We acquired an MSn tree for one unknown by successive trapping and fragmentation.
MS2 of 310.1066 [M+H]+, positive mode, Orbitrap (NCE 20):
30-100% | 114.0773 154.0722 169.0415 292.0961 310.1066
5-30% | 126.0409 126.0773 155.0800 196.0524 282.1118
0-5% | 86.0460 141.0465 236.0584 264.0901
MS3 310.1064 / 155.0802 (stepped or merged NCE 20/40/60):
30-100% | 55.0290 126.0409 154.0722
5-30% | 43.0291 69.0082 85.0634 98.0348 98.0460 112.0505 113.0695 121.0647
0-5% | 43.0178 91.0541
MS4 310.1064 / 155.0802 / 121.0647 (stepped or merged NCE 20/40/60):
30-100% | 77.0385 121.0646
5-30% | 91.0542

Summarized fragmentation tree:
C13H17ClN5O2+, minus C8H8ClO gives C5H9N5O+
1. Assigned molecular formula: C13H16ClN5O2
2. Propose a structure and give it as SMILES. CCn1nnc(NC(=O)COc2cc(C)c(Cl)c(C)c2)n1
